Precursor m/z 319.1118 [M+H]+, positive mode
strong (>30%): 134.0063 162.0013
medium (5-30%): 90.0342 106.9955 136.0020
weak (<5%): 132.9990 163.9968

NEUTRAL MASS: 318.1038
CANDIDATE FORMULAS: C16H18N2O3S (+2.2 ppm), C15H23ClO3S (-3.5 ppm), C17H19O4P (+7.6 ppm), C16H15FN2O4 (+9.2 ppm), C13H14N6O4 (-9.8 ppm); 66 CHNOPSFCl formulas within 10 ppm
FORMULA: C16H18N2O3S
NAME: methyl 1-(1,3-benzothiazole-6-amido)cyclohexane-1-carboxylate
SMILES: COC(=O)C1(NC(=O)c2ccc3ncsc3c2)CCCCC1
INSTRUMENT: Bruker timsTOF Pro 2
COLLISION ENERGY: 60 eV
CCS: 172.7
